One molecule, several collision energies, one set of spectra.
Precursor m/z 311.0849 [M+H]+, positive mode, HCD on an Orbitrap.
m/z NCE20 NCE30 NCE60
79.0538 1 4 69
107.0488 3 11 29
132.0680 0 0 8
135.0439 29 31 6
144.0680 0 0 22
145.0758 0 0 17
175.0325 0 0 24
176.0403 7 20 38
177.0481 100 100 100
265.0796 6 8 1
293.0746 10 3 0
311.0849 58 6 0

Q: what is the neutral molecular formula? C17H14N2O2S. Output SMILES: Cc1nnc(SC(C(=O)O)c2ccccc2)c2ccccc12.
